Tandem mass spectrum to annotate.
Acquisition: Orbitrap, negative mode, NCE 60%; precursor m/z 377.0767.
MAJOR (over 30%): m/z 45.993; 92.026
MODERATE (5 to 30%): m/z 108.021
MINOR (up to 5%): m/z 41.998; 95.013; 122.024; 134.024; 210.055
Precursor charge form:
[M-H]-
PRECURSOR_FORMULA:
C20H13N2O6-
What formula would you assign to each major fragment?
134.024 C7H4NO2-; 92.026 C6H4O-; 45.993 NO2-; 41.998 CNO-
m/z 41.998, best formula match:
CNO-
Loss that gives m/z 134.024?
C13H9NO4
What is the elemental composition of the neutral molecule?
C20H14N2O6
Compute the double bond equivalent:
15
What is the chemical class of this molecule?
Benzene and substituted derivatives / Anilides
Suggested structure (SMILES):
O=C(Nc1ccc(Oc2ccccc2)cc1)c1cccc([N+](=O)[O-])c1C(=O)O
